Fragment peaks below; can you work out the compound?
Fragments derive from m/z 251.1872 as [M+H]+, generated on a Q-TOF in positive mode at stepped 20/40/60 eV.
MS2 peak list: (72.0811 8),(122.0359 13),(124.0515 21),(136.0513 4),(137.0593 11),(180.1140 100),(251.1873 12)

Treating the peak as [M+H]+ leaves a neutral of 251.1872 - 1.0073 = 250.1799 Da.
How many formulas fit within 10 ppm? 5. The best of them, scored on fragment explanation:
C13H22N4O +2.2 ppm, 100%
C10H23FN4O2 -2.3 ppm, 5%
C11H27N2O2P -4.4 ppm, 5%
C12H27ClN2O -5.1 ppm, 5%
Result: C13H22N4O explains the most MS/MS signal at +2.2 ppm, RDBE 5.
Formulas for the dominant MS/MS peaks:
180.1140 C9H14N3O+, loss of pyrrolidine (C4H9N)
137.0593 C6H7N3O+, loss of C7H16N
136.0513 C6H6N3O+, loss of C7H17N
124.0515 C5H6N3O+, loss of C8H17N
122.0359 C5H4N3O+, loss of C8H19N
72.0811 C4H10N+, loss of C9H13N3O
Here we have N-[1-methyl-3-(2-methylpropyl)-1H-pyrazol-5-yl]pyrrolidine-1-carboxamide, C13H22N4O, whose SMILES is CC(C)Cc1cc(NC(=O)N2CCCC2)n(C)n1.
